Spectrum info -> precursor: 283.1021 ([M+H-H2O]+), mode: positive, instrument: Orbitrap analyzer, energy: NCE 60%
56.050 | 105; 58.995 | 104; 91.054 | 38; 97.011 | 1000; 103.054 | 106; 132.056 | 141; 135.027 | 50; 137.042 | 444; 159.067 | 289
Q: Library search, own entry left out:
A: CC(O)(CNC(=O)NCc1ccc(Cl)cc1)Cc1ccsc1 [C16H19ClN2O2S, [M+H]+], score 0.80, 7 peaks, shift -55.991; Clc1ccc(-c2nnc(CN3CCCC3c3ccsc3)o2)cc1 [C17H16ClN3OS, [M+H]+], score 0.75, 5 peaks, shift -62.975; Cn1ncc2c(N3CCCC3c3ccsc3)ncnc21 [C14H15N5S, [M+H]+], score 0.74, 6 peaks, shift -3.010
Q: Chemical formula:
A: C15H16N4OS
Q: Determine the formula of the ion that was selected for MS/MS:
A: C15H15N4S+
Q: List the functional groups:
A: alcohol; pyridine; thiophene; pyrimidine
Q: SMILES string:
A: CC(O)(CNc1ncnc2cnccc12)Cc1ccsc1
